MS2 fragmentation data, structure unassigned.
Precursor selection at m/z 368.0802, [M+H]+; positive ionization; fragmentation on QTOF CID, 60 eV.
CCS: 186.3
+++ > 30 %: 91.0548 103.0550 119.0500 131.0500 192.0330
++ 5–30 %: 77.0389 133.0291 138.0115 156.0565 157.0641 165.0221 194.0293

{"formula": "C19H14ClN3O3", "smiles": "O=C1OC(C(=O)Nc2ccc(Cl)cc2-n2cccn2)Cc2ccccc21"}
